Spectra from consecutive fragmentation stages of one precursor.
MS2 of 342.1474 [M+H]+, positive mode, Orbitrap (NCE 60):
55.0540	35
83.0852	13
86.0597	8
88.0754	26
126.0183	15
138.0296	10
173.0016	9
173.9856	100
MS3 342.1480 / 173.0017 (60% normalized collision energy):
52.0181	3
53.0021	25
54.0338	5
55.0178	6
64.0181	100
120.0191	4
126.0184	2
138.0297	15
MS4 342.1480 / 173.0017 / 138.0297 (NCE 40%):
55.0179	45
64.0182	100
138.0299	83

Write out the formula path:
C15H24N3O4S+, minus C10H19NO gives C5H5N2O3S+
{"formula": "C15H23N3O4S", "smiles": "C1CCCC(NC(=O)c2cc(S(=O)(=O)N3CCOCC3)c[nH]2)C1"}
